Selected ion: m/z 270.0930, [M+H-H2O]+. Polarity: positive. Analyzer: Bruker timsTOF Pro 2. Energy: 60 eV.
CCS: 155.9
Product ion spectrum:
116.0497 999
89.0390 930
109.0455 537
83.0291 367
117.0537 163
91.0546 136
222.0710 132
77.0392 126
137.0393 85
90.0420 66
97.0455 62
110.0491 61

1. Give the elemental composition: C16H14FNO3
2. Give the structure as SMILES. c1(CO)cc(F)cc(CO)c1OCc1ccccc1C#N
